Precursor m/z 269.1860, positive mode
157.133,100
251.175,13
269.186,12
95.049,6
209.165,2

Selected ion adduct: [M+H]+. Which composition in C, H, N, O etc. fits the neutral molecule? C14H24N2O3. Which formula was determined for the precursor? C14H25N2O3+. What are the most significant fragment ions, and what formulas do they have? 251.175 C14H23N2O2+; 157.133 C8H17N2O+; 95.049 C6H7O+. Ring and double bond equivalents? 4. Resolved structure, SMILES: CC(=O)N1CCC(CN(C)C(=O)C2(O)CCCC2)C1. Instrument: Orbitrap ID-X. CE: NCE 20%.
